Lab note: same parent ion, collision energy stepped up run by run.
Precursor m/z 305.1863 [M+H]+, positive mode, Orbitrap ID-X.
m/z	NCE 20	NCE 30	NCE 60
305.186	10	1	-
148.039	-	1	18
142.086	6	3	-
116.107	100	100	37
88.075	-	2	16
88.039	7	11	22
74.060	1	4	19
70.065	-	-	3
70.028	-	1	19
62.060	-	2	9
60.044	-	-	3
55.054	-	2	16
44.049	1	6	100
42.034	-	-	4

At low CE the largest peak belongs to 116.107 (C6H14NO+); by high CE, 44.049 (C2H6N+) is largest.
1. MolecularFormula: C17H24N2O3
2. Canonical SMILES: CC1CCOCCN1C(=O)Nc1cccc2c1OC(C)(C)C2
